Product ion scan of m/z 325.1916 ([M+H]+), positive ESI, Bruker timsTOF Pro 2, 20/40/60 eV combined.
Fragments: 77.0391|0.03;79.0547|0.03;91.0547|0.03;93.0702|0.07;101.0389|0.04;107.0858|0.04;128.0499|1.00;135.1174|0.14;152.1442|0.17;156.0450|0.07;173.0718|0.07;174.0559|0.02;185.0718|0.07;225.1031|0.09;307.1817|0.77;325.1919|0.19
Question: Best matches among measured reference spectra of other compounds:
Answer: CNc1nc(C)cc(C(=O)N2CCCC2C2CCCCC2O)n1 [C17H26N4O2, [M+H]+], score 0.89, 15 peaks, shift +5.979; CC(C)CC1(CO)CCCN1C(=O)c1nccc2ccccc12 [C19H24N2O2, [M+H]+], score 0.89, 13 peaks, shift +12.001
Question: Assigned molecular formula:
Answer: C20H24N2O2
Question: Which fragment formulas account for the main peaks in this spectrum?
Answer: 307.1817 C20H23N2O+; 225.1031 C14H13N2O+; 152.1442 C10H18N+; 135.1174 C10H15+; 128.0499 C9H6N+
Question: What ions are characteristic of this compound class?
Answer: 77.0391 = phenyl
Question: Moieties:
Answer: amide; alcohol; benzene ring; pyridine; pyrrolidine
Question: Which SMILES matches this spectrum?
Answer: O=C(c1nccc2ccccc12)N1CCCC1C1CCCCC1O
